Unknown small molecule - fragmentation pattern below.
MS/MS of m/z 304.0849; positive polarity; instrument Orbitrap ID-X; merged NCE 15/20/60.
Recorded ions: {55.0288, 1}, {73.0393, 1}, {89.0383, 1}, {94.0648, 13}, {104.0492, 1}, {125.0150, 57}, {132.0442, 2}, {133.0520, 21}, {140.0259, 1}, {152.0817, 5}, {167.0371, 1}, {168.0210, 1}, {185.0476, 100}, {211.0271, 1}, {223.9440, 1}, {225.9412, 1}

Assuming [M+H]+, subtracting the adduct gives 304.0849 - 1.0073 = 303.0776 Da for the neutral.
5 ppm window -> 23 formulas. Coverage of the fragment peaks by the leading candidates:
C15H14ClN3O2 +0.6 ppm, 99%
C10H11F2N5O4 -0.9 ppm, 99%
C14H14N3O3P +1.1 ppm, 99%
Fragment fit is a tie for C15H14ClN3O2 and C10H11F2N5O4. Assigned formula C15H14ClN3O2 (+0.6 ppm, RDBE 10).
Fragment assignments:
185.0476 C8H10ClN2O+, loss of C7H5NO
152.0817 C7H10N3O+, loss of C8H5ClO
125.0150 C7H6Cl+, loss of C8H9N3O2; chlorobenzyl
94.0648 C6H8N+, loss of C9H7ClN2O2
All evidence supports C15H14ClN3O2 with the connectivity O=C(Cc1ccccc1Cl)NNC(=O)Nc1ccccc1.
